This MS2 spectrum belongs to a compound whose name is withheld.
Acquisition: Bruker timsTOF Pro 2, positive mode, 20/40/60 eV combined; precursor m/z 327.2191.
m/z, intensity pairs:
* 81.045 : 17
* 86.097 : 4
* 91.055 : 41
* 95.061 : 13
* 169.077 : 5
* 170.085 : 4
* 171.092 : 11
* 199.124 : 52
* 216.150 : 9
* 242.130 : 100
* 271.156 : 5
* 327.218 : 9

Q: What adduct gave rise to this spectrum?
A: [M+H]+
Q: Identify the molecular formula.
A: C19H26N4O
Q: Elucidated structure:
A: n1(CCCc2ccccc2)ccnc1CNC(=O)N1CCC1(C)C
